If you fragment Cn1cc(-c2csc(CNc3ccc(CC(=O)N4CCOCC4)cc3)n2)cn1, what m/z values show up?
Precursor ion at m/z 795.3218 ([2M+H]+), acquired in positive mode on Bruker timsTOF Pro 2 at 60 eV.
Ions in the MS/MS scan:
    132.0597 77
    178.0440 999 = C8H8N3S+
    283.1016 416 = C15H15N4S+
    380.1552 73 = C20H22N5OS+
